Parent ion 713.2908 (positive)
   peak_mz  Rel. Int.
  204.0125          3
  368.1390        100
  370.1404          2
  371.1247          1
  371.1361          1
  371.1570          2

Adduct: [2M+Na]+
Formula: C18H23N3O2S
Instrument: Bruker timsTOF Pro 2
Collision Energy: 40 eV
Ccs: 265.0
